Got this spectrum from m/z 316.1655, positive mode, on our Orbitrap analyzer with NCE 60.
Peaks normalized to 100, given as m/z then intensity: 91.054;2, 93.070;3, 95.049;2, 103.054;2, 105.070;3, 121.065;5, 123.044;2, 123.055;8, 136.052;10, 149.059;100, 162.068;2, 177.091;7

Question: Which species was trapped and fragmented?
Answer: [M+H]+
Question: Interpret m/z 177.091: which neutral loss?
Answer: C6H9N3O
Question: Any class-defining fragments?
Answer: 91.054 = benzyl/tropylium
Question: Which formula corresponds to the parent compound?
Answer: C17H21N3O3
Question: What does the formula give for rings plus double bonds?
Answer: 9
Question: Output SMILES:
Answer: CCC(NC(=O)c1cnn(C)c1C)c1ccc2c(c1)OCCO2
